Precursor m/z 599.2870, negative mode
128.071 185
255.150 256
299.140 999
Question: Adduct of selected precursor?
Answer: [2M-H]-
Question: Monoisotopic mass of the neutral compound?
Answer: 300.1474
Question: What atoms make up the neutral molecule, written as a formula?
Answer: C17H20N2O3
Question: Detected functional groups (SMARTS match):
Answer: carboxylic acid; amide; benzene ring; indole; piperidine
Question: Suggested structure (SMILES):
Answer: Cc1cn(CC(=O)N2CCCC(C(=O)O)C2)c2ccccc12
Question: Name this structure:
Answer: 1-[2-(3-methyl-1H-indol-1-yl)acetyl]piperidine-3-carboxylic acid
Question: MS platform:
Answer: Bruker timsTOF Pro 2
Question: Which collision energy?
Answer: 40 eV
Question: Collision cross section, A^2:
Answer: 243.2
